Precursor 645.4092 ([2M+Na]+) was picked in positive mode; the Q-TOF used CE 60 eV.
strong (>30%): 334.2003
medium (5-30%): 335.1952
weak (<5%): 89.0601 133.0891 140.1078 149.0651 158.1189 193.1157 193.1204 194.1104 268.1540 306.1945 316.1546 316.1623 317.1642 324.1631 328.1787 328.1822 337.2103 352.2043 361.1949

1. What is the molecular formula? C17H29NO4
2. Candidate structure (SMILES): O=C(CC1(O)CCOCC1)N1CCCC(C2CCOCC2)C1
